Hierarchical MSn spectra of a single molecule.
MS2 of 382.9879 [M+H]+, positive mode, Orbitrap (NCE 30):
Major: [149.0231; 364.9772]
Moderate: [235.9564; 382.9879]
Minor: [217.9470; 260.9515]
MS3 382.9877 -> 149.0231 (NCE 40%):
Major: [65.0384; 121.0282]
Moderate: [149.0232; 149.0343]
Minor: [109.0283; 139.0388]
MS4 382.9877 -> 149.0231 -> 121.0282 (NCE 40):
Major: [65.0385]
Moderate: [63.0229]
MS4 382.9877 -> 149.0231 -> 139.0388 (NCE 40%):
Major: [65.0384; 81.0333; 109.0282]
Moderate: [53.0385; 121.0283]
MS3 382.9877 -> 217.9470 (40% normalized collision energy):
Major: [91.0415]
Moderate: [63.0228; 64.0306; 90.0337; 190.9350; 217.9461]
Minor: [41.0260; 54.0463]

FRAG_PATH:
C14H12IN2O3+ -(C6H7IN2)-> C8H5O3+ -(CO)-> C7H5O2+
C14H12IN2O3+ -(C8H7NO3)-> C6H5IN+
FORMULA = C14H11IN2O3
SMILES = Cc1nc(NC(=O)c2ccc3c(c2)OCO3)ccc1I
